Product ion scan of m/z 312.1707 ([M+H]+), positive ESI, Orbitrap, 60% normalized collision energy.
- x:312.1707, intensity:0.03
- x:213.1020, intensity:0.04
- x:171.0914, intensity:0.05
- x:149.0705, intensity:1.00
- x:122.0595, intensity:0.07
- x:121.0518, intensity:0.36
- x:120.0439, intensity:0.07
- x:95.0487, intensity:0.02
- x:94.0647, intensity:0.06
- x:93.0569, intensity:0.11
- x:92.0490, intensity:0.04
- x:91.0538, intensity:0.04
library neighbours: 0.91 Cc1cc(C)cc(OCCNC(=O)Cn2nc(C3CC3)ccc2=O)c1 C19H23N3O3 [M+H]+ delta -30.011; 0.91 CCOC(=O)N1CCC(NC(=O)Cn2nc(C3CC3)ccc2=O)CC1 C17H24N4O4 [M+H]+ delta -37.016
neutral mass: 311.1634
formula: C18H21N3O2
precursor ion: C18H22N3O2+
fragments: 149.0705 C8H9N2O+; 121.0518 C7H7NO+; 120.0439 C7H6NO+; 91.0538 C7H7+
diagnostic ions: 91.0538 = benzyl/tropylium
smiles: O=C(Cn1nc(C2CC2)ccc1=O)NCCCc1ccccc1
